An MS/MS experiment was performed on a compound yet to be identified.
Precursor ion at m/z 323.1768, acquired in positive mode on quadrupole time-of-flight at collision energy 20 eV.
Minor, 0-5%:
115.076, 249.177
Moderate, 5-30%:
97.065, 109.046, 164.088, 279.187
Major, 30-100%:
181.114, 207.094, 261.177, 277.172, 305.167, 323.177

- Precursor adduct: [M+H]+
- So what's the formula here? C17H23FN2O3
- Propose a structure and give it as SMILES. CCC(CC)(C(=O)O)C(=O)N1CC(N)C(c2ccccc2F)C1
